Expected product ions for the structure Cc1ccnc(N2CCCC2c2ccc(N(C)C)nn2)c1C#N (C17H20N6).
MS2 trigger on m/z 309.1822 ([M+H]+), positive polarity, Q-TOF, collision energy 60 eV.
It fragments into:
+++ [> 30 %]: 77.039 [C6H5+], 91.054, 106.065, 118.053 [C7H6N2+], 118.065 [C8H8N+], 131.061 [C8H7N2+], 132.069 [C8H8N2+], 132.081 [C9H10N+], 133.076 [C8H9N2+], 146.072 [C8H8N3+], 160.087 [C9H10N3+], 161.095 [C9H11N3+].
